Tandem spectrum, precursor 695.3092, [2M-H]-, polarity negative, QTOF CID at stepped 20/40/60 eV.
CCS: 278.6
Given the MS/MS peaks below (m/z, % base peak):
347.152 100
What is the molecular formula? C20H20N4O2. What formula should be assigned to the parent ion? C40H39N8O4-. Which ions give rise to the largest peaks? 347.152 C20H19N4O2-.
